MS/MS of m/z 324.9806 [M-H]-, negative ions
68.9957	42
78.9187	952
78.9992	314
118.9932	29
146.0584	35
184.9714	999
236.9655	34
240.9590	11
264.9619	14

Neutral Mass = 325.9878
Formula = C10H10BrF3N2O2
Fragments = 236.9655 C9H6BrN2O-, 184.9714 C6H6BrN2-, 78.9187 Br-, 68.9957 CF3-
Smiles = Cc1nc(NC(=O)COCC(F)(F)F)ccc1Br
Name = N-(5-bromo-6-methylpyridin-2-yl)-2-(2,2,2-trifluoroethoxy)acetamide
Instrument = Bruker timsTOF Pro 2
Collision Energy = 40 eV
Ccs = 160.5
